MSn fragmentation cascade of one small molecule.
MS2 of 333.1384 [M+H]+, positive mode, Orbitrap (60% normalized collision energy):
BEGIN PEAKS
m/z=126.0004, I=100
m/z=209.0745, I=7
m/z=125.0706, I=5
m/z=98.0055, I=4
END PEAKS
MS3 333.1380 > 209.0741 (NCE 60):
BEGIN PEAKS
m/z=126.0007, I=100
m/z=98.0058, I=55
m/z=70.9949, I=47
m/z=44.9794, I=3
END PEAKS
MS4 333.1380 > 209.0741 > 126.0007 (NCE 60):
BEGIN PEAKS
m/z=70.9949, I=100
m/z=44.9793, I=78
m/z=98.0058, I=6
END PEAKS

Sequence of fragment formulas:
C16H21N4O2S+ -(C6H8N2O)-> C10H13N2OS+ -(C5H9N)-> C5H4NOS+
1. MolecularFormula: C16H20N4O2S
2. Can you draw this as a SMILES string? C1CCN(C(=O)c2scnc2C)CC1Oc1nc(C)cc(C)n1
